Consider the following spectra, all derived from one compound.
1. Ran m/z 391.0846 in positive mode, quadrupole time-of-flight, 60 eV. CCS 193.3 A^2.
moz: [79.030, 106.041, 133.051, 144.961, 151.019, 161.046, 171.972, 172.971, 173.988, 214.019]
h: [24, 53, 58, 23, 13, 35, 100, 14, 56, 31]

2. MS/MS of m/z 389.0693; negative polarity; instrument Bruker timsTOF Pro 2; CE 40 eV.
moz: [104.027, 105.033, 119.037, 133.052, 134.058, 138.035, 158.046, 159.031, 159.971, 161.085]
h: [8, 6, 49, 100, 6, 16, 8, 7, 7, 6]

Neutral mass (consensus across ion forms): 390.0773 from 391.0846 as [M+H]+, 390.0766 from 389.0693 as [M-H]-
Based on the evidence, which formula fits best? C17H16Cl2N6O
Q: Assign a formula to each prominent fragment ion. from the [M-H]- precursor, 159.971 C6H4Cl2N-, 159.031 C7H3N4O-, 158.046 C7H4N5-, 133.052 C6H5N4-, 119.037 C5H3N4-
SMILES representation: O=C(Cc1nc2ncccn2n1)NC1CCN(c2ccc(Cl)cc2Cl)C1
